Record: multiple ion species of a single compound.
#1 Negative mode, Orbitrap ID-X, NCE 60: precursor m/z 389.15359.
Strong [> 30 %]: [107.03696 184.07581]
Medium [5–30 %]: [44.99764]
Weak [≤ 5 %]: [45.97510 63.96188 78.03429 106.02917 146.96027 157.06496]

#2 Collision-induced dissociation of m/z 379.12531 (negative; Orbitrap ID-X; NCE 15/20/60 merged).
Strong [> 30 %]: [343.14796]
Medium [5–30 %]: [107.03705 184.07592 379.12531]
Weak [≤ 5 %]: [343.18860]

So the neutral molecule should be 344.1554 from 389.15359 as [M+HCOO]-; 344.1559 from 379.12531 as [M+Cl]-.
What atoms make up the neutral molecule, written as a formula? C19H24N2O2S
Resolved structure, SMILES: CC(C)OCCCNC(=S)Nc1ccc(Oc2ccccc2)cc1
